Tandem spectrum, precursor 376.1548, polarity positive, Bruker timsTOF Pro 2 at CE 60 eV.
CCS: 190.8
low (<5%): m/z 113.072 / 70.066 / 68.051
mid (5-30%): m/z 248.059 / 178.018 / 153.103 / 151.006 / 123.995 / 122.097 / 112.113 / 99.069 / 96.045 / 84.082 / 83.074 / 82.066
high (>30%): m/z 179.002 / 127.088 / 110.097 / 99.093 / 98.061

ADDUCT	[M+H]+
NEUTRAL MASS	375.1462
PRECURSOR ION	C18H23ClN5O2+
FRAGMENTS	179.002 C8H4ClN2O+; 178.018 C8H5ClN3+; 127.088 C6H11N2O+; 112.113 C7H14N+; 110.097 C7H12N+; 99.093 C5H11N2+; 98.061 C5H8NO+; 82.066 C5H8N+
DIAGNOSTIC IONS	84.082 = tetrahydropyridinium (piperidine type)
FORMULA	C18H22ClN5O2
RDBE	10
GROUPS	amide; lactam; tertiary amine; benzene ring; piperidine; pyrazole; aryl chloride
NAME	5-chloro-N-[1-(1-methyl-2-oxopyrrolidin-3-yl)piperidin-4-yl]-1H-indazole-3-carboxamide
SMILES	CN1CCC(N2CCC(NC(=O)c3n[nH]c4ccc(Cl)cc34)CC2)C1=O
